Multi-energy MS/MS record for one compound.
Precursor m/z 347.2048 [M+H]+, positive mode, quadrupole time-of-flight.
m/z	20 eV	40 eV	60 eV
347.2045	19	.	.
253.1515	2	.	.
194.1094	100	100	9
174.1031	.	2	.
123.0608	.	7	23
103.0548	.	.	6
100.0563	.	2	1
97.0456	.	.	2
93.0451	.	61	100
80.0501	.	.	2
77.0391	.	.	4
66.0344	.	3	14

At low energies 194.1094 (C10H13FN3+) dominates the spectrum; 93.0451 (C5H5N2+) does so at high energies.
Formula: C19H24F2N4
Smiles: Cc1ccc(F)c(CN(C)CC2CC(F)CN2Cc2cncnc2)c1
